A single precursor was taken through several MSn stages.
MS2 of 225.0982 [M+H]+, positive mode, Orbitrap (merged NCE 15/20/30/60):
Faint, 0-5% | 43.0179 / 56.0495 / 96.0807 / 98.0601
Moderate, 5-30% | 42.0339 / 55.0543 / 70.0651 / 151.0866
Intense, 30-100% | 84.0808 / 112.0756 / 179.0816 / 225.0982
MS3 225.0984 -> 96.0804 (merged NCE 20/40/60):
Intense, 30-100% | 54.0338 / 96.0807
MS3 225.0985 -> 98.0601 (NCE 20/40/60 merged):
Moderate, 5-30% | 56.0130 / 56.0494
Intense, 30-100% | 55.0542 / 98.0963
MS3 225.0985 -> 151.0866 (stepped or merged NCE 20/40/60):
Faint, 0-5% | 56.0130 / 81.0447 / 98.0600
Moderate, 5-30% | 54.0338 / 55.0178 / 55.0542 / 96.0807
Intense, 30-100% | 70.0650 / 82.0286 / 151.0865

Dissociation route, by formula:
C9H13N4O3+ -(C3H3N3O3)-> C6H10N+
C9H13N4O3+ -(C4H5N3O2)-> C5H8NO+
formula: C9H12N4O3
smiles: O=C(O)c1cn(CC(=O)N2CCCC2)nn1
name: 1-[2-oxo-2-(pyrrolidin-1-yl)ethyl]-1H-1,2,3-triazole-4-carboxylic acid
